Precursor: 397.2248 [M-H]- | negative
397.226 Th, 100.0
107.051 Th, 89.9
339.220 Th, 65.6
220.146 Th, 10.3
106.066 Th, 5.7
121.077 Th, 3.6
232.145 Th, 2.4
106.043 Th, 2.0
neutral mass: 398.2318
formula: C22H30N4O3
fragments: 339.220 C20H27N4O-, 220.146 C12H18N3O-, 107.051 C7H7O-
rdbe: 10
smiles: Cc1ccccc1OCC(=O)NCC1CC(=O)N(C(C)(C)C)C1c1cnn(C)c1
instrument: Bruker timsTOF Pro 2
collision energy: stepped 20/40/60 eV
ccs: 194.8
